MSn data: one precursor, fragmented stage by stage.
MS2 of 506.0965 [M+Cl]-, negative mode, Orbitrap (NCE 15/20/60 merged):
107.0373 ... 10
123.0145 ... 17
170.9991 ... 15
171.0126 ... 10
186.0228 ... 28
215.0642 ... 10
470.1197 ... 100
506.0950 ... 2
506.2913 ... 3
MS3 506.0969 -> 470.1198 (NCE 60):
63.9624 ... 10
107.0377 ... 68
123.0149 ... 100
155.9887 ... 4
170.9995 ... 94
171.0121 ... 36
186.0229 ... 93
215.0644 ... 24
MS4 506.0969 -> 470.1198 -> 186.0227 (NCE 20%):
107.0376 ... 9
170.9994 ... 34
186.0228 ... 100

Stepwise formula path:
C23H25ClN3O4S2- -(ClH)-> C23H24N3O4S2- -(C16H16N2OS)-> C7H8NO3S-
Formula	C23H25N3O4S2
Smiles	COc1ccc(S(=O)(=O)NCCCC(=O)Nc2ccc(Sc3ccc(N)cc3)cc2)cc1
Name	BI-6C9
